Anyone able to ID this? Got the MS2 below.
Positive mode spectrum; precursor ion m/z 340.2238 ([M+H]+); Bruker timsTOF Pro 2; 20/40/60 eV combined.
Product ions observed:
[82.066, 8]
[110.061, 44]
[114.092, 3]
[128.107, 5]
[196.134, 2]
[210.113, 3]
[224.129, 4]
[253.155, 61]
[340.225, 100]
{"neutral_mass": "339.2158", "precursor_ion": "C17H30N3O4+", "fragments": "253.155 C13H21N2O3+; 110.061 C6H8NO+; 82.066 C5H8N+", "neutral_losses": "C4H9NO (morpholine) to 253.155", "formula": "C17H29N3O4", "rdbe": "5", "groups": "amide, lactam, alcohol, tertiary amine, piperidine, morpholine", "smiles": "O=C1CC(C(=O)N2CCC(CO)CC2)CN1CCN1CCOCC1"}
